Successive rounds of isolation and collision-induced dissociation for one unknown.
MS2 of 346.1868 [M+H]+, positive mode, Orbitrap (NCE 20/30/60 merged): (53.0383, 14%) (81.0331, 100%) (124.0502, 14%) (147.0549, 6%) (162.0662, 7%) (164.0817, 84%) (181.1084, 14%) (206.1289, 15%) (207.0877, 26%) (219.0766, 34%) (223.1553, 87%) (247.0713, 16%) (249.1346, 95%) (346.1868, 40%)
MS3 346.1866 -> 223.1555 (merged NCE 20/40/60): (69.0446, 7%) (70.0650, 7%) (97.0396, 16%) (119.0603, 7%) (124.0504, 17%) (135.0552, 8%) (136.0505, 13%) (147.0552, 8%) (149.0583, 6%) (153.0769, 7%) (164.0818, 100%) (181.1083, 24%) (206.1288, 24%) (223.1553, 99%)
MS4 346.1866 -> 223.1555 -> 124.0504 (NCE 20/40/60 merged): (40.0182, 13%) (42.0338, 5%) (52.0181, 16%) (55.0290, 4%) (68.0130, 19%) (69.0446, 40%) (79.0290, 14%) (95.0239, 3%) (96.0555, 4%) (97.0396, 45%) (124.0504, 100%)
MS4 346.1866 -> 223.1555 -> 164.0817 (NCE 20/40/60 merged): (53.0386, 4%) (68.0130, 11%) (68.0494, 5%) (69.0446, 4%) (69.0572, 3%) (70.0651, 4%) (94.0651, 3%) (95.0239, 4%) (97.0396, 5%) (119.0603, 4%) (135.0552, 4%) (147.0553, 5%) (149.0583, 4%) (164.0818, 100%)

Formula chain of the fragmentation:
C17H24N5O3+ -(C6H5NO2)-> C11H19N4O+ -(C6H13N)-> C5H6N3O+
C17H24N5O3+ -(C6H5NO2)-> C11H19N4O+ -(C3H9N)-> C8H10N3O+
formula: C17H23N5O3
smiles: CCCOc1nccnc1N1CCC(NC(=O)NCc2ccco2)C1
name: 1-[(FURAN-2-YL)METHYL]-3-[1-(3-PROPOXYPYRAZIN-2-YL)PYRROLIDIN-3-YL]UREA
